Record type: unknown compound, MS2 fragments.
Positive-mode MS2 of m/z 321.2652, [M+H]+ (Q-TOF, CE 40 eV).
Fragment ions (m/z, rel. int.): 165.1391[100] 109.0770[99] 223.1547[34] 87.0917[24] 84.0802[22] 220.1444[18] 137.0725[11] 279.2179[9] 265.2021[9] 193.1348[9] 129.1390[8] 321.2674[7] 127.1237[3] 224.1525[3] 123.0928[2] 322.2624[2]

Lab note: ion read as [M+H]+, so M = 321.2652 - 1.0073 = 320.2579 Da.
With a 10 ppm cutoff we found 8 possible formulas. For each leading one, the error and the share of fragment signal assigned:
C18H32N4O +1.0 ppm, 99%
C15H33FN4O2 -2.6 ppm, 51%
C16H37N2O2P -4.2 ppm, 30%
C17H37ClN2O -4.7 ppm, 23%
C11H29FN10 +5.8 ppm, 39%
With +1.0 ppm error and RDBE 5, C18H32N4O fits the fragments better than the alternatives.
Assigned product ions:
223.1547 C11H19N4O+, loss of C7H14
165.1391 C10H17N2+, loss of C8H16N2O
109.0770 C6H9N2+, loss of C12H24N2O
87.0917 C4H11N2+, loss of C14H22N2O
84.0802 C5H10N+, loss of C13H23N3O
Answer: C18H32N4O, Cc1nn(CC(C)C)c(C)c1CC(=O)N1CC(C)C(N(C)C)C1
Stereochemistry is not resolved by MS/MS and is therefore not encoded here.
